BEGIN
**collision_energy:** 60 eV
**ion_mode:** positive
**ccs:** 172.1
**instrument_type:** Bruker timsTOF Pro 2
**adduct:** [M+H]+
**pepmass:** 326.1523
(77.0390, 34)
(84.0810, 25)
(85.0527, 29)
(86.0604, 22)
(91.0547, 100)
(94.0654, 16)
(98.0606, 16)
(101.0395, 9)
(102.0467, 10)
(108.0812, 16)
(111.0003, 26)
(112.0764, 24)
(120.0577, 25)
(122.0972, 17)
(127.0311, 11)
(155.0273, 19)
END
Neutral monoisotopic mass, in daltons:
325.1445
Empirical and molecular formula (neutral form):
C17H24ClNO3
Key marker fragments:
77.0390 = phenyl
Proper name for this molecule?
2-{4-[2-(2-chlorophenoxy)ethyl]morpholin-3-yl}cyclopentan-1-ol
Identify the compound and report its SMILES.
OC1CCCC1C1COCCN1CCOc1ccccc1Cl
